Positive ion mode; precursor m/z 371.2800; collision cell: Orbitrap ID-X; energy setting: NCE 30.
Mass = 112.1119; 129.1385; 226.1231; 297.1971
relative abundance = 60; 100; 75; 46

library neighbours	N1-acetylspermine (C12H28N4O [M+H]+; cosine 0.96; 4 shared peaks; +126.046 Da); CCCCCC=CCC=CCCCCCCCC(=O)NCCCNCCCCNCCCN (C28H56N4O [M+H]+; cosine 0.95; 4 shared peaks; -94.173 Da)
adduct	[M+H]+
formula	C22H34N4O
class	Benzenoids / Naphthalenes
groups	amide; primary amine; secondary amine; benzene ring
name	Naspm
smiles	c1cccc2cccc(CC(=O)NCCCNCCCCNCCCN)c12
